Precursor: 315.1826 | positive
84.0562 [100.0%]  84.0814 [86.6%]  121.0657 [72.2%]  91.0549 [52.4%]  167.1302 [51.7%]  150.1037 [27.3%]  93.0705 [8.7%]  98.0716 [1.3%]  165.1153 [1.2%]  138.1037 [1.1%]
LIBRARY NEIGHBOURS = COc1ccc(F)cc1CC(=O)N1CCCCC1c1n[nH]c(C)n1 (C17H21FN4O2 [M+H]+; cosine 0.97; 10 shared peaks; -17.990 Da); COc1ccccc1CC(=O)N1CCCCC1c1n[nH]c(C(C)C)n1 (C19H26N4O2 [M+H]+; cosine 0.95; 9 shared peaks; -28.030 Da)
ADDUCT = [M+H]+
FORMULA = C17H22N4O2
FRAGMENTS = 121.0657 C8H9O+; 84.0814 C5H10N+; 84.0562 C3H6N3+
DIAGNOSTIC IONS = 91.0549 = benzyl/tropylium; 84.0814 = tetrahydropyridinium (piperidine type)
RDBE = 9
GROUPS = amide, methoxy, benzene ring, piperidine
NAME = 2-(2-methoxyphenyl)-1-[2-(5-methyl-1H-1,2,4-triazol-3-yl)piperidin-1-yl]ethan-1-one
SMILES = COc1ccccc1CC(=O)N1CCCCC1c1n[nH]c(C)n1
INSTRUMENT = Bruker timsTOF Pro 2
COLLISION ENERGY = 40 eV
